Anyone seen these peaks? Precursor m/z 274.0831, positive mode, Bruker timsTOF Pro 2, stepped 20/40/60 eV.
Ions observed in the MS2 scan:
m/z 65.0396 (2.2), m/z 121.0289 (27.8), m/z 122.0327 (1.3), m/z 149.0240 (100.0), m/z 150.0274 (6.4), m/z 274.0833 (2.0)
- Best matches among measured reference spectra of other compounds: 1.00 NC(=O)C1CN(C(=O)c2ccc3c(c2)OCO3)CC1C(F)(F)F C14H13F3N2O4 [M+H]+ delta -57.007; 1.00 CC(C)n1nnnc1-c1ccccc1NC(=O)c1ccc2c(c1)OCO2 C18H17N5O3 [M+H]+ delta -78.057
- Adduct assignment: [M+H]+
- Candidate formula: C13H11N3O4
- Main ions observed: 149.0240 C8H5O3+, 121.0289 C7H5O2+
- Enter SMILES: Cc1cc(NC(=O)c2ccc3c(c2)OCO3)nc(=O)[nH]1
